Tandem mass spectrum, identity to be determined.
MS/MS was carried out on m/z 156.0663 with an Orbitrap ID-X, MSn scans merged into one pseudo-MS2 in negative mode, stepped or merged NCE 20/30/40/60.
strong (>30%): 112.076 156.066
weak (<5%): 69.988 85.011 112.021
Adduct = [M-H]-
Formula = C7H11NO3
Smiles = CN1C(=O)CCC1CC(=O)O
